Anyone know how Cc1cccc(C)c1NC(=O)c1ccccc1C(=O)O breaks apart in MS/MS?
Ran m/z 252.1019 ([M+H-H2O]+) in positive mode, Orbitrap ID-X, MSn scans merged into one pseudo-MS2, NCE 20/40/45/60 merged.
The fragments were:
	51.0230 <27>
	75.0229 <13>
	76.0181 <4>
	77.0385 <20>
	79.0541 <34>
	95.0491 <20>
	102.0338 <10>
	103.0541 <35>
	105.0334 <10>
	105.0698 <91>
	120.0444 <8>
	130.0287 <32>
	130.0399 <12>
	133.0284 <49>
	224.1074 <3>
	234.0922 <5>
	252.1022 <100>
